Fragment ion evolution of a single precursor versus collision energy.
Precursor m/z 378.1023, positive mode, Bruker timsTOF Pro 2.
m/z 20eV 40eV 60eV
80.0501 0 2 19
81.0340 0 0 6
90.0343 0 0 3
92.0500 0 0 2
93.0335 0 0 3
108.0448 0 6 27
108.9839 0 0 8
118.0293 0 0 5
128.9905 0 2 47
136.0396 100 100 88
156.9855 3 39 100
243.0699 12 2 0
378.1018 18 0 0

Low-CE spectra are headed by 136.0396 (C7H6NO2+); high-CE spectra are headed by 156.9855 (C7H3ClFO+).
Q: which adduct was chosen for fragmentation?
[M+H]+
Identify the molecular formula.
C18H17ClFN3O3
Compound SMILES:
Cc1cc(=O)[nH]cc1C(=O)N1CCN(C(=O)c2ccc(Cl)cc2F)CC1
